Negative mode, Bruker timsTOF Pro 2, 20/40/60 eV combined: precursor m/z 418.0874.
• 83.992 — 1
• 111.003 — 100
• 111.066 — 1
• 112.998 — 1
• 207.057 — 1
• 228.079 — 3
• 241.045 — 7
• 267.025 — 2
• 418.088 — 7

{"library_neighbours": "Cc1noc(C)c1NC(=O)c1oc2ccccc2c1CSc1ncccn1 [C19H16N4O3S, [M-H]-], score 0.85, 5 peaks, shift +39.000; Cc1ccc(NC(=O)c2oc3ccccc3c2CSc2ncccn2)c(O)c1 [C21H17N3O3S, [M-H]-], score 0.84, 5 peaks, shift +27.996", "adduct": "[M-H]-", "formula": "C22H17N3O4S", "fragments": "241.045 C13H9N2OS-, 111.003 C4H3N2S-", "smiles": "COC(=O)c1cccc(NC(=O)c2oc3ccccc3c2CSc2ncccn2)c1"}
